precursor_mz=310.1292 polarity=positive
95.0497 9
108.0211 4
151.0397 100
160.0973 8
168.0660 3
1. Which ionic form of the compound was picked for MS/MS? [M+H]+
2. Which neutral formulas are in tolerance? C8H16F5N5O2 (-1.6 ppm), C15H19NO6 (+2.2 ppm), C8H17ClFN9O (-3.0 ppm), C13H24FNO2S2 (-4.3 ppm); 28 CHNOPSFCl formulas within 10 ppm
3. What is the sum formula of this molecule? C15H19NO6
4. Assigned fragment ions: 160.0973 C7H14NO3+; 151.0397 C8H7O3+; 108.0211 C6H4O2+; 95.0497 C6H7O+
5. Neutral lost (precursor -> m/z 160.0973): C8H6O3
6. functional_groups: carboxylic acid; amide; phenol; methoxy; benzene ring
7. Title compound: 2-[4-(2-hydroxy-4-methoxybenzamido)oxan-4-yl]acetic acid
8. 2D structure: COc1ccc(C(=O)NC2(CC(=O)O)CCOCC2)c(O)c1
9. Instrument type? Bruker timsTOF Pro 2
10. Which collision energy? 20/40/60 eV combined
11. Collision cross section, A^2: 169.4
